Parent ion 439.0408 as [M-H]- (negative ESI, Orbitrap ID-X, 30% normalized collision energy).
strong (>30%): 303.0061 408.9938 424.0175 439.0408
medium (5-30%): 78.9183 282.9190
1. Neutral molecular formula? C20H17BrN4O3
2. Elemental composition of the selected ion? C20H16BrN4O3-
3. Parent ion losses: CH3 (a methyl radical) to 424.0175
4. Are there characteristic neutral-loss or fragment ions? 78.9183 = bromide
5. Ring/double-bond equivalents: 14
6. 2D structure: COc1ccc(Nc2c(-c3ccccc3O)nc3cnc(Br)cn23)cc1OC
7. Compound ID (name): 2-{6-bromo-3-[(3,4-dimethoxyphenyl)amino]imidazo[1,2-a]pyrazin-2-yl}phenol
